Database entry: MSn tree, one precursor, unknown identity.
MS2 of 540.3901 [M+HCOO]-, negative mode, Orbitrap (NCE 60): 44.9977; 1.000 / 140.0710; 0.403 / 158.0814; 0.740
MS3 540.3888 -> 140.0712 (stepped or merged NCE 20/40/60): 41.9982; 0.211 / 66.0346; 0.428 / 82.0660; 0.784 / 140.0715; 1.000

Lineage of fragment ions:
C30H54NO7- -(C23H44O5)-> C7H10NO2-
- State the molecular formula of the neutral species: C29H53NO5
- Based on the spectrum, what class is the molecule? Organic acids and derivatives > Carboxylic acids and derivatives > Amino acids, peptides, and analogues
- Connectivity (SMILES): CCCCCCCCCCCC(CC1OC(=O)C1CCCCCC)OC(=O)C(CC(C)C)NC=O
- What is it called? orlistat
